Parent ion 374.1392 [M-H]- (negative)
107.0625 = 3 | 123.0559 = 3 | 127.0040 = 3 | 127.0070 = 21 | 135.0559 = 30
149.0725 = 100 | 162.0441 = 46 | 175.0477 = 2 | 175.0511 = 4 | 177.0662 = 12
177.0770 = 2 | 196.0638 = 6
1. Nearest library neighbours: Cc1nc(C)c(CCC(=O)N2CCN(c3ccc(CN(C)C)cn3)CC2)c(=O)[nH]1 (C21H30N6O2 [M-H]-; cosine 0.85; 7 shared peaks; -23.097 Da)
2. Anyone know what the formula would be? C18H22ClN5O2
3. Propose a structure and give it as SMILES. Cc1nc(C)c(CCC(=O)N2CCN(c3ccc(Cl)cn3)CC2)c(=O)[nH]1
4. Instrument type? Bruker timsTOF Pro 2
5. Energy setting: 60 eV
6. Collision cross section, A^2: 189.5
